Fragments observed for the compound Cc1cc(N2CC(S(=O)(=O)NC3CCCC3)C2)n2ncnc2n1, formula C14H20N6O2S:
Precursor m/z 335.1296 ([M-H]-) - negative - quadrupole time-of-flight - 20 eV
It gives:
below 5%: [335.1281]
5-30%: [148.0442	148.0631	202.0979]
above 30% of base peak: [271.1673]
